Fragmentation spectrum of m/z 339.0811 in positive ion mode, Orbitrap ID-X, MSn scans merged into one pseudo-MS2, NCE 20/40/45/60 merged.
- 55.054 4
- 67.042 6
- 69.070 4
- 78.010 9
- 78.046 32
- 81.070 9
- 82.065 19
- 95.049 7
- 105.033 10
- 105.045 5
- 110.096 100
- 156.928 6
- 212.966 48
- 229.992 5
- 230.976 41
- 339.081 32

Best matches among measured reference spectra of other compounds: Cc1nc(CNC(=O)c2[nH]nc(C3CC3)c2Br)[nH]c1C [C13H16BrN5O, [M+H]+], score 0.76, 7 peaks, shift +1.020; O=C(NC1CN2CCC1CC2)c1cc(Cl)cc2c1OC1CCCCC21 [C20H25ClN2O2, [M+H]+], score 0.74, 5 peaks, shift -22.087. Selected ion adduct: [M+H]+. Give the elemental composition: C14H19BrN4O. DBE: 7. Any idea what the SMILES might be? O=C(NC12CCCC1NCC2)c1nn2c(c1Br)CCC2. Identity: 3-bromo-N-{octahydrocyclopenta[b]pyrrol-3a-yl}-4H,5H,6H-pyrrolo[1,2-b]pyrazole-2-carboxamide.
